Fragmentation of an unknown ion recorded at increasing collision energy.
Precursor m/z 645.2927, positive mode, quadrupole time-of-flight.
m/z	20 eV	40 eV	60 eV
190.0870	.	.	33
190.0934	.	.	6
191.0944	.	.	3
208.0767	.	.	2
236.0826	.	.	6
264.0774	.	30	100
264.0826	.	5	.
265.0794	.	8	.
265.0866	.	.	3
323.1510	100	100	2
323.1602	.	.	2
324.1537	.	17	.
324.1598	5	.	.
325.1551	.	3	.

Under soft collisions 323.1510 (C18H19N4O2+) leads; under hard collisions 264.0774 (C15H10N3O2+) leads.
Which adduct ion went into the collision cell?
[2M+H]+
What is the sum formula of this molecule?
C18H18N4O2
Structure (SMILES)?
c1cc(NC(=O)c2cccc(C(=O)NCCC)c2)c2[nH]ncc2c1
